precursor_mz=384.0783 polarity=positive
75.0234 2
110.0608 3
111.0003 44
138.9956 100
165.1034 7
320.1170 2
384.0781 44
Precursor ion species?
[M+H]+
Monoisotopic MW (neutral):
383.0707
Formula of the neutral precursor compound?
C16H18ClN3O4S
What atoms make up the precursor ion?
C16H19ClN3O4S+
Rings/DBs:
9
Please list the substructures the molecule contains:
amide; sulfonamide; benzene ring; aryl chloride
Any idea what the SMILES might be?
CCc1cc(CNS(=O)(=O)C2CN(C(=O)c3cccc(Cl)c3)C2)on1
What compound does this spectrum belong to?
1-(3-chlorobenzoyl)-N-[(3-ethyl-1,2-oxazol-5-yl)methyl]azetidine-3-sulfonamide
Instrument:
Bruker timsTOF Pro 2
CE:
stepped 20/40/60 eV
Collision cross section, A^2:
184.9
